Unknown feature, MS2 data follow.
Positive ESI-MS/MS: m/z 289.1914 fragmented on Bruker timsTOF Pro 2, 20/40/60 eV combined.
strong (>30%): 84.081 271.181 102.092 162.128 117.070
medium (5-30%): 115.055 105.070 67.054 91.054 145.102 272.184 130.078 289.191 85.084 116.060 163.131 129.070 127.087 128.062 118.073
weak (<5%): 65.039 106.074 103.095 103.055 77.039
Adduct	[M+H]+
Neutral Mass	288.1838
Precursor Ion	C17H25N2O2+
Neutral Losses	H2O (water) to 271.181
Formula	C17H24N2O2
Groups	alcohol, urea, benzene ring
Smiles	Cc1ccccc1C1(CNC(=O)NCC2(O)CCC2)CC1
